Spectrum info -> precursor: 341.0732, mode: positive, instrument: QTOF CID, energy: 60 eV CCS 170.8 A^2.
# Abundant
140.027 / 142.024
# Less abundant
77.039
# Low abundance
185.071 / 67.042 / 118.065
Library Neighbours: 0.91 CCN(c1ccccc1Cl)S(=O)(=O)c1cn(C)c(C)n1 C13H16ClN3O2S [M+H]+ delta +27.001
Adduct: [M+H]+
Neutral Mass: 340.0648
Candidate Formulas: C15H17ClN2O3S (+3.2 ppm), C11H16O12 (+5.1 ppm), C10H21Cl2F2N2O2P (-7.8 ppm); 117 CHNOPSFCl formulas within 10 ppm
Formula: C15H17ClN2O3S
Fragments: 140.027 C7H7ClN+; 77.039 C6H5+
Diagnostic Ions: 77.039 = phenyl
Rdbe: 8
Smiles: CCOc1ccncc1S(=O)(=O)N(CC)c1ccccc1Cl
